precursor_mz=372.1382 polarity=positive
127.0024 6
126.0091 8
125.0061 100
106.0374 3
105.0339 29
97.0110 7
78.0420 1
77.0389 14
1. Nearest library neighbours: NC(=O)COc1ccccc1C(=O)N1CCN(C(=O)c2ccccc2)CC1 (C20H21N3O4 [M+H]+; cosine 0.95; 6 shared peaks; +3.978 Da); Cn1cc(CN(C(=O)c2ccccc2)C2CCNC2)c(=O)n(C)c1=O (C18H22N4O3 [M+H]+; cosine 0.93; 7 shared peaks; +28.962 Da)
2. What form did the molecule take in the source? [M+H]+
3. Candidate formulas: C17H15F2N7O (+0.8 ppm), C19H21N3O3S (+1.5 ppm), C8H22Cl2F3N9 (-4.9 ppm); 94 CHNOPSFCl formulas within 10 ppm
4. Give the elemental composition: C19H21N3O3S
5. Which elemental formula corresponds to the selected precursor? C19H22N3O3S+
6. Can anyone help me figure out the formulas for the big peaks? 125.0061 C6H5OS+; 105.0339 C7H5O+; 77.0389 C6H5+
7. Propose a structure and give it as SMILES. c1(C)ccc(C(=O)NCC(=O)N2CCN(C(=O)c3ccccc3)CC2)s1
8. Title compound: N-[2-(4-benzoylpiperazin-1-yl)-2-oxoethyl]-5-methylthiophene-2-carboxamide
9. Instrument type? Bruker timsTOF Pro 2
10. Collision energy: 60 eV
11. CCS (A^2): 181.7
